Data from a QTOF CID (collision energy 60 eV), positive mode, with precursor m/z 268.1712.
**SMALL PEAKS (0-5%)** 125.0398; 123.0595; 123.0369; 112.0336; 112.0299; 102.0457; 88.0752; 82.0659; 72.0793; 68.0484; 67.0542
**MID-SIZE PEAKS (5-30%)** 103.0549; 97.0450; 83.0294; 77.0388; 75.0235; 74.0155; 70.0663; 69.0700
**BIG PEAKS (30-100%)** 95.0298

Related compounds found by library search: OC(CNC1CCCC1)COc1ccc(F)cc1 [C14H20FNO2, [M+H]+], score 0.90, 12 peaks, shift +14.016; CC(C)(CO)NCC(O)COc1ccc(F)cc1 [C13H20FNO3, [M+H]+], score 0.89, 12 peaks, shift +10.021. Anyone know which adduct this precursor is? [M+H]+. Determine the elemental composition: C15H22FNO2. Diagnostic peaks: 77.0388 = phenyl. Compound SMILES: CC(C1CC1)N(C)CC(O)COc1ccc(F)cc1.
